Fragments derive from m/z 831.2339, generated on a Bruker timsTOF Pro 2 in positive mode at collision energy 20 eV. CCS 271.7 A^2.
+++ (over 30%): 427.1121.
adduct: [2M+Na]+
formula: C20H24N2O3S2
fragments: 427.1121 C20H24N2NaO3S2+
